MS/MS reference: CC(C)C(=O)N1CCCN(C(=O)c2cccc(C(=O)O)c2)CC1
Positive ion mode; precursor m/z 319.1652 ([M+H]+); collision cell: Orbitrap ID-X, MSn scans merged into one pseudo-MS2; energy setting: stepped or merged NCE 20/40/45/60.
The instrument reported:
149.0233 100 C8H5O3+
65.0385 91 C5H5+
249.1236 88 C13H17N2O3+
206.0813 57 C11H12NO3+
319.1656 39 C17H23N2O4+
51.0229 30 C4H3+
133.0284 28 C8H5O2+
121.0284 23 C7H5O2+
105.0335 19 C7H5O+
77.0385 18 C6H5+
139.0390 13
75.0228 9 C6H3+
95.0491 9 C6H7O+
43.0543 5 C3H7+
41.0387 4 C3H5+
